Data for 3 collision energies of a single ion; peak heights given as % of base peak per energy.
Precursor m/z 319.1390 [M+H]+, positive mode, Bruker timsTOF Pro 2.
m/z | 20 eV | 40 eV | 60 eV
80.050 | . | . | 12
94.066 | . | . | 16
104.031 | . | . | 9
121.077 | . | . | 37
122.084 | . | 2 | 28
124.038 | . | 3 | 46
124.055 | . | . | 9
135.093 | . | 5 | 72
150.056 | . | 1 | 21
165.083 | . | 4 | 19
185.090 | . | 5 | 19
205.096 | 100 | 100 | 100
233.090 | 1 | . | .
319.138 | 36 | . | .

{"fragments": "205.096 C9H12F3N2+; 122.084 C7H10N2+", "formula": "C13H17F3N4O2", "smiles": "COCc1noc(C(C)c2c(C)nn(CC(F)(F)F)c2C)n1", "name": "5-{1-[3,5-dimethyl-1-(2,2,2-trifluoroethyl)-1H-pyrazol-4-yl]ethyl}-3-(methoxymethyl)-1,2,4-oxadiazole"}
